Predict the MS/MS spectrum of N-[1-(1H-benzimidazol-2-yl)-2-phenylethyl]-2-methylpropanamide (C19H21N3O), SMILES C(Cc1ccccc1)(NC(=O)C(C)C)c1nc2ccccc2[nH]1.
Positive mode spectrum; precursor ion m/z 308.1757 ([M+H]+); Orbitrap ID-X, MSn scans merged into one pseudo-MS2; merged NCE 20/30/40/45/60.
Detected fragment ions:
92.049		10
103.054		6
119.060		8
206.084		10
219.092		13
221.107		100
238.134		13
308.176		58
